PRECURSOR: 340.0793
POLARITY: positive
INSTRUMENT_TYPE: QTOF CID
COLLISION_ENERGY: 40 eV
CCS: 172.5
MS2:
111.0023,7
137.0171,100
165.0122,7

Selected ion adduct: [M+H]+
Determine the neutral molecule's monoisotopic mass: 339.0711
Formula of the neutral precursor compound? C14H17N3O3S2
What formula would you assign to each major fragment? 165.0122 C7H5N2OS+, 137.0171 C6H5N2S+
Equivalents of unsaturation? 8
Name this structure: N-(1,1-dioxo-1lambda6-thiolan-3-yl)-2-{imidazo[2,1-b][1,3]thiazol-6-yl}-N-(prop-2-en-1-yl)acetamide
Identify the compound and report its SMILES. C=CCN(C(=O)Cc1cn2ccsc2n1)C1CCS(=O)(=O)C1
